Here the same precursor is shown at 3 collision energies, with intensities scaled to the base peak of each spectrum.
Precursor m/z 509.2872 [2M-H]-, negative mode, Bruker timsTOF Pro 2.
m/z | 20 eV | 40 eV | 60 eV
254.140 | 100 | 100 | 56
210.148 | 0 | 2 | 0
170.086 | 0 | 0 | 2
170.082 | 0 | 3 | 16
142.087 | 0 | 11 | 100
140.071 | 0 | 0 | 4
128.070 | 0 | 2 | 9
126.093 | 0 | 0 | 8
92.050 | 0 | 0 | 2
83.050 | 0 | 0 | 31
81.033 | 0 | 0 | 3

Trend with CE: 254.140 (C13H20NO4-) dominant early, 142.087 (C7H12NO2-) dominant late.
{"fragments": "254.140 C13H20NO4-, 170.082 C8H12NO3-, 142.087 C7H12NO2-, 83.050 C5H7O-", "formula": "C13H21NO4", "smiles": "O=C(O)CC1CCN(C(=O)C2(O)CCCC2)CC1"}
